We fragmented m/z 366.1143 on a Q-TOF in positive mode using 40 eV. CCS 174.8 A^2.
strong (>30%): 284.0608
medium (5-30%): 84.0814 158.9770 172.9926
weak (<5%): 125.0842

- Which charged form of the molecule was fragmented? [M+H]+
- Deduce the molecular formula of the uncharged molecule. C18H21Cl2N3O
- Can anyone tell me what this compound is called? 3-(2,4-dichlorophenyl)-1-{2-[(2-methyl-1H-imidazol-1-yl)methyl]pyrrolidin-1-yl}propan-1-one
- Top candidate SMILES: Cc1nccn1CC1CCCN1C(=O)CCc1ccc(Cl)cc1Cl
